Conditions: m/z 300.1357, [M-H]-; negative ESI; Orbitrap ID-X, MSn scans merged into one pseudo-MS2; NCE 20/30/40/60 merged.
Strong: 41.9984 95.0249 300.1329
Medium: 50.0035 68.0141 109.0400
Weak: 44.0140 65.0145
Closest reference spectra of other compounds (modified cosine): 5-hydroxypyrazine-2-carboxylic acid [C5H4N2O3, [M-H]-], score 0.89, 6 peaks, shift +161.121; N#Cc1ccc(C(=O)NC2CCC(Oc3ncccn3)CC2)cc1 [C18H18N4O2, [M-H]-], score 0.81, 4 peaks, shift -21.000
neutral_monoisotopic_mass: 301.1426
Provide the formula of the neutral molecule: C16H19N3O3
Formula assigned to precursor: C16H18N3O3-
Identify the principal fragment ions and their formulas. 95.0249 C4H3N2O-; 65.0145 C3HN2-; 44.0140 CH2NO-; 41.9984 CNO-
Anyone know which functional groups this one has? amide; methoxy; benzene ring; pyrimidine
Annotated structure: c1cc(OCCC)ccc1CNC(=O)c1cnc(OC)nc1
Record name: 2-METHOXY-N-[(4-PROPOXYPHENYL)METHYL]PYRIMIDINE-5-CARBOXAMIDE
